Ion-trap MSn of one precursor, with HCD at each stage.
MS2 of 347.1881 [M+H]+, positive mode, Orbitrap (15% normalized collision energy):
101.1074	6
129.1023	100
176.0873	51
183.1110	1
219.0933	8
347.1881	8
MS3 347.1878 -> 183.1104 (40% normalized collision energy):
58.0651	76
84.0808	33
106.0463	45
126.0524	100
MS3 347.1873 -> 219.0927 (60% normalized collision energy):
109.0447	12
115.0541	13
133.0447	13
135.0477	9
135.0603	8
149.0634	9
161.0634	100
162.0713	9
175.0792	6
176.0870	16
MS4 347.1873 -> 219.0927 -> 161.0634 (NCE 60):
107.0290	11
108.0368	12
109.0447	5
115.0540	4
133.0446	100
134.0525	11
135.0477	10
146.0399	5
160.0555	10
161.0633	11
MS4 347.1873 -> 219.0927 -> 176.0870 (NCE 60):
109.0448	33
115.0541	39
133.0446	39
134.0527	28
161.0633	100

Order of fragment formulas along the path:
C18H24FN4O2+ -(C6H12N2O)-> C12H12FN2O+ -(C2H4NO)-> C10H8FN+
C18H24FN4O2+ -(C6H12N2O)-> C12H12FN2O+ -(CHNO)-> C11H11FN+
Formula: C18H23FN4O2
Smiles: CC1CN(C(=O)NCCc2cn(C)c3cc(F)ccc23)CC(=O)N1C
